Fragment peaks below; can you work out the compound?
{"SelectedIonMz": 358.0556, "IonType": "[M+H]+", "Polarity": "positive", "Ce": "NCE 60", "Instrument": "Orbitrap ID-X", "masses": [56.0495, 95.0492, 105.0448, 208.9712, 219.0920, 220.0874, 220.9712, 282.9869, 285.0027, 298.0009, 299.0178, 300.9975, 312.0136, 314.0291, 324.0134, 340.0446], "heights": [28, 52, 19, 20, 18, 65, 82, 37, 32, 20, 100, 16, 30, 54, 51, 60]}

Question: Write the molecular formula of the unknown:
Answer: C17H16BrN3O
Question: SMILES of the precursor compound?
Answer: CN(CCO)c1nc(-c2ccccc2)c2cc(Br)ccc2n1
